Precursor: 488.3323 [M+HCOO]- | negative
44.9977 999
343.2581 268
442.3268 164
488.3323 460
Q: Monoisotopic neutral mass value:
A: 443.3359
Q: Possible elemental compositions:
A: C16H42FN9O4 (-0.6 ppm), C21H44F3N3O3 (+1.4 ppm), C17H43F2N9S (+2.4 ppm), C26H50ClNS (-2.6 ppm), C23H45N3O5 (-4.1 ppm); 12 CHNOPSFCl formulas within 5 ppm
Q: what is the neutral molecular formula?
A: C23H45N3O5
Q: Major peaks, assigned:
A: 442.3268 C23H44N3O5-, 343.2581 C18H35N2O4-
Q: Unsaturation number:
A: 3
Q: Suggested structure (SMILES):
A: CC(C)(C)NC(=O)N(CCCCCCN1CC(O)C(O)C(O)C1CO)C1CCCCC1
Q: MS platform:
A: Orbitrap ID-X
Q: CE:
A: NCE 15/20/30/60 merged
